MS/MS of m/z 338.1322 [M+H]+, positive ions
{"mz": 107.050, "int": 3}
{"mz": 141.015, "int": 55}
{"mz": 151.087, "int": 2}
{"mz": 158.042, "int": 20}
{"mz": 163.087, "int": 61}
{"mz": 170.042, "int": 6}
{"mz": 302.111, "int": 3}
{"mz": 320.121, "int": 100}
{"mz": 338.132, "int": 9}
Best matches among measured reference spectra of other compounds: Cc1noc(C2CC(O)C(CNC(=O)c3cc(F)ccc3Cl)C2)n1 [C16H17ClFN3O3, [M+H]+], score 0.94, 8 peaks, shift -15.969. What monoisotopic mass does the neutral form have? 337.1238. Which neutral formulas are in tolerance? C13H18F3N3O4 (-0.1 ppm), C16H17F2N3O3 (+3.3 ppm), C14H19F4N3S (+4.0 ppm), C12H16FN9S (+4.7 ppm), C21H17F2NO (-8.6 ppm); 58 CHNOPSFCl formulas within 10 ppm. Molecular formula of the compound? C16H17F2N3O3. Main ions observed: 320.121 C16H16F2N3O2+, 170.042 C8H6F2NO+, 158.042 C7H6F2NO+, 141.015 C7H3F2O+. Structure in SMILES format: Cc1noc(C2CC(O)C(CNC(=O)c3ccc(F)cc3F)C2)n1. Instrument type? Bruker timsTOF Pro 2. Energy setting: 20 eV.
